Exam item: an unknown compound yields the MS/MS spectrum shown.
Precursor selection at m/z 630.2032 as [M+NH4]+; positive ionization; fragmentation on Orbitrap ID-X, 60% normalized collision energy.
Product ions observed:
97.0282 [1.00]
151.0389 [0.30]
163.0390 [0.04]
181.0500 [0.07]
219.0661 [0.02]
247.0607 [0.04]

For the [M+NH4]+ case the neutral comes to 630.2032 - 18.0338 = 612.1694 Da.
Within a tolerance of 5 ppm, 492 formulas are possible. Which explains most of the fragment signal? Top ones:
C22H29N8O11P +0.1 ppm, 100%
C30H35Cl2FO8 +0.1 ppm, 100%
C27H23F3N8O6 +0.2 ppm, 100%
C34H30Cl2N4O3 -0.2 ppm, 100%
C27H32O16 +0.6 ppm, 100%
Result: C27H32O16 (+0.6 ppm, RDBE 12). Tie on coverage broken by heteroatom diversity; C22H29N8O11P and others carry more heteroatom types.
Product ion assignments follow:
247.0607 C13H11O5+, loss of C14H25NO11
181.0500 C9H9O4+, loss of C18H27NO12
163.0390 C9H7O3+, loss of C18H29NO13
151.0389 C8H7O3+, loss of C19H29NO13
97.0282 C5H5O2+, loss of C22H31NO14
Substructure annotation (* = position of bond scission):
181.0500 *COC(=O)c1ccc(O)c(OC)c1
163.0390 *COC(=O)c1ccc(*)c(OC)c1
Answer: C27H32O16, COc1cc(C(=O)OCC2(O)COC(OC3C(Oc4ccc(C(=O)O)cc4OC)OC(CO)C(O)C3O)C2O)ccc1O
